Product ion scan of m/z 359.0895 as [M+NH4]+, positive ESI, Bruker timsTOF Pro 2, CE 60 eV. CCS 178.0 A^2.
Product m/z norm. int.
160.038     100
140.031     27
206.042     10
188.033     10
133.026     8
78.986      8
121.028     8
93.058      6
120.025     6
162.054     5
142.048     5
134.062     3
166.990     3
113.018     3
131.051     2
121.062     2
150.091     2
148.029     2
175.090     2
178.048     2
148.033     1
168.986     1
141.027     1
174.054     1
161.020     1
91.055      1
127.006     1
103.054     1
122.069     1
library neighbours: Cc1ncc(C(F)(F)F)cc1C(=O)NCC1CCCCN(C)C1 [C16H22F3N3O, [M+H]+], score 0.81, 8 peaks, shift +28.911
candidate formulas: C12H14F3NO5S (+3.5 ppm), C7H12F5N5O3S (-7.1 ppm), C18H10ClF2N3 (+7.5 ppm); 96 CHNOPSFCl formulas within 10 ppm
formula: C12H14F3NO5S
fragments: 206.042 C8H7F3NO2+, 160.038 C7H5F3N+, 140.031 C7H4F2N+, 121.028 C7H5O2+, 78.986 CH3O2S+
smiles: COC(C)CS(=O)(=O)Nc1cc(C(=O)O)cc(C(F)(F)F)c1
